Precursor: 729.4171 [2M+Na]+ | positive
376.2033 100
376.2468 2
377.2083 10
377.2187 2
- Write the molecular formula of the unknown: C18H31N3O2S
- MS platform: Bruker timsTOF Pro 2
- Energy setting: stepped 20/40/60 eV
- Collision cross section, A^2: 268.0
